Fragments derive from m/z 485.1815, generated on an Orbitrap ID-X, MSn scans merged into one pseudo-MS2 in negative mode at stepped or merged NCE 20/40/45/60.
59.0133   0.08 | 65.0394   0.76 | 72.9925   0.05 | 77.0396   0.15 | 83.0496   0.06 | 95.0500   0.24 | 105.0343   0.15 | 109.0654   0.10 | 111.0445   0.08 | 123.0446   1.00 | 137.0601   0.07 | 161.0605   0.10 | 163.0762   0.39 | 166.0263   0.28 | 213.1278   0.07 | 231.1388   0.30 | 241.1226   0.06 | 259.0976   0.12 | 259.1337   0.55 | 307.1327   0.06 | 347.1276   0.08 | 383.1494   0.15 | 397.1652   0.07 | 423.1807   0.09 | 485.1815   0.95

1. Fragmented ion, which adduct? [M-H]-
2. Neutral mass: 486.1890
3. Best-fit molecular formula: C26H30O9
4. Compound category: Lipids and lipid-like molecules > Steroids and steroid derivatives
5. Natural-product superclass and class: Terpenoids / Triterpenoids
6. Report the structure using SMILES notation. CC1(C)OC2CC(=O)OCC23C1C(=O)C(O)C1(C)C3CCC2(C)C(c3ccoc3)OC(=O)C3OC321
7. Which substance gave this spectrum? Rutaevin
8. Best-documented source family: Rutaceae
